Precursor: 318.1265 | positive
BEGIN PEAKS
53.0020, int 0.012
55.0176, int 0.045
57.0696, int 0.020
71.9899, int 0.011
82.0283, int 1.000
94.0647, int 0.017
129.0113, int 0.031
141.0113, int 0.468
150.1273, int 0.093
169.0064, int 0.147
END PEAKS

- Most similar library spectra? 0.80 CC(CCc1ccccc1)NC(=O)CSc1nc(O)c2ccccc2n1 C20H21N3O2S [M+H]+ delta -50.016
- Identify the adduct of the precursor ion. [M+H]+
- What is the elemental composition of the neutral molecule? C16H19N3O2S
- Key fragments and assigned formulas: 169.0064 C6H5N2O2S+; 150.1273 C10H16N+; 141.0113 C5H5N2OS+; 129.0113 C4H5N2OS+
- Structure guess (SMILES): CC(C)(C)c1ccc(NC(=O)CSc2nccc(=O)[nH]2)cc1
- Instrument: Orbitrap ID-X
- CE: 60% (normalized)
